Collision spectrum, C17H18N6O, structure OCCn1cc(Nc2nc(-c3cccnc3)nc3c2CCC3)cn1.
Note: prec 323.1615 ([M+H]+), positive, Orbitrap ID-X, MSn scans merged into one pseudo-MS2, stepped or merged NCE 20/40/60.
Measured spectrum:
<peak_mz>323.161 196.087 225.114 175.098 82.065 105.045 65.039 279.135 213.114 121.076 219.124</peak_mz>
<i>100 15 11 10 10 9 7 6 6 6 5</i>
<ann>"C17H19N6O+" "C12H10N3+" "" "" "" "" "" "C15H15N6+" "C12H13N4+" "C7H9N2+" ""</ann>
